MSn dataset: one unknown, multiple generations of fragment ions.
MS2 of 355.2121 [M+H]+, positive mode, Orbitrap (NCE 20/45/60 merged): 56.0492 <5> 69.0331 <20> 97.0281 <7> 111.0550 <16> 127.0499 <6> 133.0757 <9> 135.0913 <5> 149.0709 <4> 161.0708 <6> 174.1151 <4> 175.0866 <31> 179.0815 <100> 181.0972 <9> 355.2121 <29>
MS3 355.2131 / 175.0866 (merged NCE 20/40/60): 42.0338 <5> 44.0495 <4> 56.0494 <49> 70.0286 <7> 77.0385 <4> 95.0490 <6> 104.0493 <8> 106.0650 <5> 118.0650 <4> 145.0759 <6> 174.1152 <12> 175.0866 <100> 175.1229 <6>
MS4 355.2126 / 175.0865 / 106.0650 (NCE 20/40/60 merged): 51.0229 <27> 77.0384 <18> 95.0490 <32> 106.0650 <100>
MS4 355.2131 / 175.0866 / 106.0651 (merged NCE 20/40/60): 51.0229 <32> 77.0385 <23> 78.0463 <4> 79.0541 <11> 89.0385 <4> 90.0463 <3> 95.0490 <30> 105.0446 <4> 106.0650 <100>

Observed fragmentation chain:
C20H27N4O2+, minus C10H16N2O gives C10H11N2O+, minus C3H3NO gives C7H8N+
C20H27N4O2+, minus C10H16N2O gives C10H11N2O+, minus C3H3NO gives C7H8N+
{"formula": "C20H26N4O2", "smiles": "Cn1ccnc1C1OCCC1C(=O)N1CCCN(c2ccccc2)CC1"}
